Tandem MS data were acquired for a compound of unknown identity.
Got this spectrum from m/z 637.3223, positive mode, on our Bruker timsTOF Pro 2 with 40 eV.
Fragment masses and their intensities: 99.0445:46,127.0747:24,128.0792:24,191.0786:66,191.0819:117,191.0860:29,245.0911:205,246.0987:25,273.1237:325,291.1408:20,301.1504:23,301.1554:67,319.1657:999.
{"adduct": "[2M+H]+", "precursor_ion": "C34H45N4O8+", "formula": "C17H22N2O4", "groups": "ester; amide; aniline nitrogen; benzene ring", "smiles": "CCOC(=O)C1(C(=O)Nc2ccc3c(c2)N(C)CCO3)CCC1"}
